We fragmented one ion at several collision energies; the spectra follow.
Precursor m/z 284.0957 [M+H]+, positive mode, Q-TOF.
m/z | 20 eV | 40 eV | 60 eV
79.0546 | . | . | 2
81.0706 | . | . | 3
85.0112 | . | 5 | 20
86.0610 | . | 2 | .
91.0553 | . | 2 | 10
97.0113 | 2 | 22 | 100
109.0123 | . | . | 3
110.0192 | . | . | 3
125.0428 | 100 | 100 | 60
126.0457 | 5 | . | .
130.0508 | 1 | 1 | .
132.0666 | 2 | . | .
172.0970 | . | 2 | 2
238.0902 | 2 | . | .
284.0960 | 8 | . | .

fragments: 125.0428 C7H9S+; 85.0112 C4H5S+
formula: C13H17NO4S
smiles: CC(C)(C(=O)N1CCOC(C(=O)O)C1)c1cccs1
